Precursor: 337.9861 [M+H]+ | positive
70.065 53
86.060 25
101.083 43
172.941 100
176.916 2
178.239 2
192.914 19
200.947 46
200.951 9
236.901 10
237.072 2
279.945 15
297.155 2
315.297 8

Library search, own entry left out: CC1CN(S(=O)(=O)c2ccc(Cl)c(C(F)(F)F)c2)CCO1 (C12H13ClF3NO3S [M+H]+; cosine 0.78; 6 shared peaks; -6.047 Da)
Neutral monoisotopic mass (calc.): 336.9784
Anyone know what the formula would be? C11H13BrFNO3S
Fragment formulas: 101.083 C5H11NO+; 86.060 C4H8NO+; 70.065 C4H8N+
Compound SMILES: CC1CN(S(=O)(=O)c2ccc(F)c(Br)c2)CCO1
Instrument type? Bruker timsTOF Pro 2
Which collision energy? 40 eV
Collision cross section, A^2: 160.5
